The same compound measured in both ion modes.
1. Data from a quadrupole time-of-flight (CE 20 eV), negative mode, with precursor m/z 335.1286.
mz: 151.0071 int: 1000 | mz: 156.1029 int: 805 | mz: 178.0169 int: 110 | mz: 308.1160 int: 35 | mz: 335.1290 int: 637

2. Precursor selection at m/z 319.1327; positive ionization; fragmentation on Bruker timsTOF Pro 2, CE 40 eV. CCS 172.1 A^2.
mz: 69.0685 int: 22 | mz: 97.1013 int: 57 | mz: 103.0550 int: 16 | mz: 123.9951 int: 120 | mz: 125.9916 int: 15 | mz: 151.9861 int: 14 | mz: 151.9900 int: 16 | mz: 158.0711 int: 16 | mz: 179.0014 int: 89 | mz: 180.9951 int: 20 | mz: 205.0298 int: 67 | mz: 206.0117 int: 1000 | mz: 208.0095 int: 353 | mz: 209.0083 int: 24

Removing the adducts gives 336.1359 from 335.1286 as [M-H]-, 336.1360 from 319.1327 as [M+H-H2O]+.
formula: C16H21ClN4O2
fragments: from the [M-H]- precursor, 178.0169 C8H5ClN3-; 156.1029 C8H14NO2-
name: 5-chloro-N-(4-hydroxy-5-methylhexan-3-yl)-2-(1H-1,2,4-triazol-1-yl)benzamide
smiles: CCC(NC(=O)c1cc(Cl)ccc1-n1cncn1)C(O)C(C)C
